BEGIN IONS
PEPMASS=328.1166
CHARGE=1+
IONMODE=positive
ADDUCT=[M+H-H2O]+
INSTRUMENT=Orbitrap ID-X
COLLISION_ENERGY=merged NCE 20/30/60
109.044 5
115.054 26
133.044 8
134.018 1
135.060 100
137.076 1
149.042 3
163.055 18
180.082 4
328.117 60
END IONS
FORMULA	C19H20FNO2S
SMILES	O=C(NCC1(O)CCCc2sccc21)C1(c2ccc(F)cc2)CC1
